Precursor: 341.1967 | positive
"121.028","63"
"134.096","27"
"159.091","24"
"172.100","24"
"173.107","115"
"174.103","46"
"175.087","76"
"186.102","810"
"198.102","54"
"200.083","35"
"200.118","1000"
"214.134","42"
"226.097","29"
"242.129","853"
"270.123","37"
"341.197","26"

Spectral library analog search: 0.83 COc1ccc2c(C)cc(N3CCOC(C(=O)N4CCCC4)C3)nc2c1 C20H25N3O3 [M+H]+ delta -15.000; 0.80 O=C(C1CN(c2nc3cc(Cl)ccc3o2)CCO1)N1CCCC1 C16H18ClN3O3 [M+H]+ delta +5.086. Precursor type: [M+H]+. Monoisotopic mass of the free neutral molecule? 340.1899. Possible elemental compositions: C9H22F2N10O2 (-0.3 ppm), C19H24N4O2 (-1.5 ppm), C14H24F4N4O (+2.3 ppm); 20 CHNOPSFCl formulas within 5 ppm. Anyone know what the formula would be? C19H24N4O2. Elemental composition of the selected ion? C19H25N4O2+. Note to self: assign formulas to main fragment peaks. 270.123 C15H16N3O2+; 242.129 C14H16N3O+; 214.134 C13H16N3+; 200.118 C12H14N3+; 198.102 C12H12N3+; 186.102 C11H12N3+; 174.103 C10H12N3+; 121.028 C7H5O2+. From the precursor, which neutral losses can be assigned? C4H9N (pyrrolidine) to 270.123. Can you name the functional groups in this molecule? amide; pyridine; morpholine; pyrrolidine. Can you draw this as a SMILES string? Cc1cc(C)c2ccc(N3CCOC(C(=O)N4CCCC4)C3)nc2n1. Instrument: Orbitrap ID-X. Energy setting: 60% (normalized).
